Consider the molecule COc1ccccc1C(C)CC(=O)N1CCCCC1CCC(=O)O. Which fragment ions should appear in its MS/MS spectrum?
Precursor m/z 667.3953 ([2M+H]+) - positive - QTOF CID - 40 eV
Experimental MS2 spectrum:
<mz_values>135.0801 140.1071 158.1178 334.2017</mz_values>
<intensity_values>0.08 0.17 0.28 1.00</intensity_values>
<assignment>"C9H11O+" "C8H14NO+" "C8H16NO2+" "C19H28NO4+"</assignment>
CCS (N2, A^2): 246.4
